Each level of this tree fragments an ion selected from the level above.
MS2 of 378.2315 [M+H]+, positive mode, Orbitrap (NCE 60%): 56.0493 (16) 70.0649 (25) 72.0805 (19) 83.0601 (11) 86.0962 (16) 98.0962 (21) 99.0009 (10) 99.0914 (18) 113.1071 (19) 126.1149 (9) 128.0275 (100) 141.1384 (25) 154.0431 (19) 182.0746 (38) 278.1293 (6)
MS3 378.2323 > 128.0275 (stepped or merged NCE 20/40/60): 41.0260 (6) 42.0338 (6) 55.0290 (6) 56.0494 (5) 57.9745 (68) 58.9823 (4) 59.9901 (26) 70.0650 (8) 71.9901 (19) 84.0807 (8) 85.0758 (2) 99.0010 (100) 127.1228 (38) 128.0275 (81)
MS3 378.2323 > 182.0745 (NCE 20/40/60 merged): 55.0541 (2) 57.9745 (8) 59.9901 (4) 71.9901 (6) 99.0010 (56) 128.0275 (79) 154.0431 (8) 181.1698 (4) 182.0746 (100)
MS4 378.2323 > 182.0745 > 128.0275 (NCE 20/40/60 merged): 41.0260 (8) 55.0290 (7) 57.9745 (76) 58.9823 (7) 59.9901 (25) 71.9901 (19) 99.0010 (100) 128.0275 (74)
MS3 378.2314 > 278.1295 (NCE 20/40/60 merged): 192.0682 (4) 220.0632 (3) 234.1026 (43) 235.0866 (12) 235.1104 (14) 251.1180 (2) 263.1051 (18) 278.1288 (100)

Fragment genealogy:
C19H32N5OS+ -(C15H26N2O)-> C4H6N3S+
C19H32N5OS+ -(C11H20N2O)-> C8H12N3S+ -(C4H6)-> C4H6N3S+
FORMULA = C19H31N5OS
SMILES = Cc1nnc(N2CCC(OCC#CCN3CCN(C(C)C)CC3)CC2)s1
